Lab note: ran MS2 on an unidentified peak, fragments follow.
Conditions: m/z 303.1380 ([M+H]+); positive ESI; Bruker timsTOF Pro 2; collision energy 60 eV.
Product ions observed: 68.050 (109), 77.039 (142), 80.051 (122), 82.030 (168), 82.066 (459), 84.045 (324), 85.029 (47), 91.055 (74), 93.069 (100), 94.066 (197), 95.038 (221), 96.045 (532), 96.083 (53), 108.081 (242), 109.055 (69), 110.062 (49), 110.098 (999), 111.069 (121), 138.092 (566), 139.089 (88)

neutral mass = 302.1300
precursor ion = C13H23N2O4S+
fragments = 138.092 C8H12NO+, 110.098 C7H12N+, 96.045 C5H6NO+, 84.045 C4H6NO+, 82.066 C5H8N+
formula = C13H22N2O4S
rdbe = 4
groups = amide, lactam
smiles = CC1CC1N1CC(NC(=O)C(C)(C)S(C)(=O)=O)CC1=O
